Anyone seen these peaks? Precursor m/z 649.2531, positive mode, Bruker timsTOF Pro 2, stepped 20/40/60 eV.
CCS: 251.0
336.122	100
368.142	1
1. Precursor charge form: [2M+Na]+
2. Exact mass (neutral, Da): 313.1314
3. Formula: C18H19NO4
4. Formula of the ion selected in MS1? C36H38N2NaO8+
5. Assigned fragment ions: 336.122 C18H19NNaO4+
